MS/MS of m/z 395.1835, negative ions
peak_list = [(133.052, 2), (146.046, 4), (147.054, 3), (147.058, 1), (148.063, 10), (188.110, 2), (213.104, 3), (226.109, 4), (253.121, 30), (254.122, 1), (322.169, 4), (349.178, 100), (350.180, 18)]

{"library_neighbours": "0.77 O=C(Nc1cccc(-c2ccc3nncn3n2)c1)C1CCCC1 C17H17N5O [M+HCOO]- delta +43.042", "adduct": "[M+HCOO]-", "formula": "C19H22N6O", "neutral_losses": "CH2O2 (formic acid from the adduct) to 349.178", "groups": "amide, benzene ring, pyrazole, pyrimidine", "smiles": "Cn1cc2c(NCc3cccc(NC(=O)C4CCCC4)c3)ncnc2n1", "instrument": "Bruker timsTOF Pro 2", "collision_energy": "40 eV", "ccs": "271.7"}
